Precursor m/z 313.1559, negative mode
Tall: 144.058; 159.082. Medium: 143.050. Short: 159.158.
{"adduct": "[M-H]-", "neutral_mass": "314.1630", "candidate_formulas": "C18H22N2O3 (+0.4 ppm), C15H26ClF3O (+2.4 ppm), C15H29ClF2S (-4.7 ppm); 36 CHNOPSFCl formulas within 10 ppm", "formula": "C18H22N2O3", "precursor_ion": "C18H21N2O3-", "fragments": "159.082 C11H11O-; 144.058 C10H8O-; 143.050 C10H7O-", "groups": "amide, lactam, benzene ring, furan", "smiles": "CC(C)c1ccc2occ(C(=O)NC3CCC(=O)N(C)C3)c2c1", "instrument": "Bruker timsTOF Pro 2", "collision_energy": "40 eV", "ccs": "182.7"}
